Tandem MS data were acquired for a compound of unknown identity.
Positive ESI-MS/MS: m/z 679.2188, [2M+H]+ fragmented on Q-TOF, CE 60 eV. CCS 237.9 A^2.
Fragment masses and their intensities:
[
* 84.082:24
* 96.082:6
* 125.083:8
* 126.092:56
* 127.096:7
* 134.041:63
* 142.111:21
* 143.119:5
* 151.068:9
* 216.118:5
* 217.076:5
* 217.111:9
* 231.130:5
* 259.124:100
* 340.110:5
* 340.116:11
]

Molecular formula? C15H18FN3O3S. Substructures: lactam; nitrile; sulfonamide; benzene ring; aryl fluoride. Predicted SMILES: CC1(C)NC(=O)CCC1NS(=O)(=O)Cc1ccc(F)cc1C#N.
